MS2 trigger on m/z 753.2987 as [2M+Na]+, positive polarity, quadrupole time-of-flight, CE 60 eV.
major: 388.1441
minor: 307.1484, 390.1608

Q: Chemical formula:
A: C21H20FN3O2
